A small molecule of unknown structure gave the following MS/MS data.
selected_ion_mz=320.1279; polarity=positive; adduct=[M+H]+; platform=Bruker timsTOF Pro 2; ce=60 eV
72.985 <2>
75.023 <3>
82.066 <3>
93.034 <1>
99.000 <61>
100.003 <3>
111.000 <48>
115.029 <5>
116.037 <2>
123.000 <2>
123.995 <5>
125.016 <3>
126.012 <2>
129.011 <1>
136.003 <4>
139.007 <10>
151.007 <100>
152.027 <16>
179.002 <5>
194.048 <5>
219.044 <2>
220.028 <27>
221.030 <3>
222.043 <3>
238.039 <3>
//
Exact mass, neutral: 319.1200
Precursor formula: C15H19ClN5O+
Major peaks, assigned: 220.028 C10H7ClN3O+; 194.048 C9H9ClN3+; 111.000 C6H4Cl+
Formula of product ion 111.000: C6H4Cl+
Seeing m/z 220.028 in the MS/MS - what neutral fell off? C5H12N2
Notable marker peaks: 125.016 = chlorobenzyl
Determine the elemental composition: C15H18ClN5O
In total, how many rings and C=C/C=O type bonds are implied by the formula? 9
What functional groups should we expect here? amide; primary amine; benzene ring; pyrrolidine; aryl chloride
SMILES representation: C1(CN)CCN(C(=O)c2nc(C)n(-c3ccccc3Cl)n2)C1
Give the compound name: 1-{1-[1-(2-chlorophenyl)-5-methyl-1H-1,2,4-triazole-3-carbonyl]pyrrolidin-3-yl}methanamine
